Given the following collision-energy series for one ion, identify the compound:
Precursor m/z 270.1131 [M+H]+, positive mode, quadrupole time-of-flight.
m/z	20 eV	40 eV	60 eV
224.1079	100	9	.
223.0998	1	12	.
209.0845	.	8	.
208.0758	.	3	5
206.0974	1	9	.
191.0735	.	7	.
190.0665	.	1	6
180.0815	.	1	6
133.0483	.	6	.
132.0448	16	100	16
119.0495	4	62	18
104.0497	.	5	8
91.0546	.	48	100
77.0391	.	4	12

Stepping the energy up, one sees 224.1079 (C15H14NO+) lose its lead to 91.0546 (C7H7+).
Annotate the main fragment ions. 224.1079 C15H14NO+, 223.0998 C15H13NO+, 132.0448 C8H6NO+, 119.0495 C8H7O+, 91.0546 C7H7+, 77.0391 C6H5+. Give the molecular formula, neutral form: C16H15NO3. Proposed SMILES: Cc1cccc(C(=O)Nc2cccc(CC(=O)O)c2)c1.
